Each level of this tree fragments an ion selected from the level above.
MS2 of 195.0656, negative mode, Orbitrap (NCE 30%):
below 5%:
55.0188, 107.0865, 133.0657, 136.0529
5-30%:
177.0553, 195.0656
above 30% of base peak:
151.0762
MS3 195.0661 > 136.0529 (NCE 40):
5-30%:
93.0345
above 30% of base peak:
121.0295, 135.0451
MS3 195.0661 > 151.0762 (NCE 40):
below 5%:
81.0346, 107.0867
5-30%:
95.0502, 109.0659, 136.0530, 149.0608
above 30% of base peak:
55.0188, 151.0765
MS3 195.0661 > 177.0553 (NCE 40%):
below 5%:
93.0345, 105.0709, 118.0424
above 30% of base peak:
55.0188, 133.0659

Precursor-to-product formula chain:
C10H11O4- -(C2H3O2)-> C8H8O2-
C10H11O4- -(CO2)-> C9H11O2-
C10H11O4- -(H2O)-> C10H9O3-
Q: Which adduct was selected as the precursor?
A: [M-H]-
Q: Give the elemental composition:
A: C10H12O4
Q: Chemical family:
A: Benzene and substituted derivatives / Benzoic acids and derivatives
Q: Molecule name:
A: 2,4-dihydroxy-3,5,6-trimethylbenzoic acid
Q: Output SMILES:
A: Cc1c(C)c(C(=O)O)c(O)c(C)c1O
Q: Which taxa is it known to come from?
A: Umbelopsis ramanniana, Aspergillus nidulans
